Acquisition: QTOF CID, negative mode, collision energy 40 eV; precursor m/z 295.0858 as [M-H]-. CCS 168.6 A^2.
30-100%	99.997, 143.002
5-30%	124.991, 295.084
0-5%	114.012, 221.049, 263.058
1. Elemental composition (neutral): C14H17ClN2O3
2. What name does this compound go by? methyl 3-(4-chloro-1H-pyrrole-2-amido)bicyclo[2.2.1]heptane-2-carboxylate
3. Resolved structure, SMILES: COC(=O)C1C2CCC(C2)C1NC(=O)c1cc(Cl)c[nH]1
